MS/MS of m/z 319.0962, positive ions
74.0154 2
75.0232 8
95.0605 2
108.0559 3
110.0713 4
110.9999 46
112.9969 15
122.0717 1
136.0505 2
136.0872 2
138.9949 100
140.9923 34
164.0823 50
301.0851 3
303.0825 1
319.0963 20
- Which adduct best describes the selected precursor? [M+H]+
- Monoisotopic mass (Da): 318.0884
- Candidate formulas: C8H14F4N6OS (+1.0 ppm), C15H15ClN4O2 (+1.8 ppm), C21H10N4 (-5.1 ppm), C10H17F3N2O4S (+8.8 ppm); 75 CHNOPSFCl formulas within 10 ppm
- Identify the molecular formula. C15H15ClN4O2
- Which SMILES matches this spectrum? Cn1cc(N2CCC(NC(=O)c3ccccc3Cl)C2=O)cn1
- So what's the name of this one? 2-chloro-N-[1-(1-methyl-1H-pyrazol-4-yl)-2-oxopyrrolidin-3-yl]benzamide
- Instrument: Bruker timsTOF Pro 2
- Energy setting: 20/40/60 eV combined
- CCS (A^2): 171.8
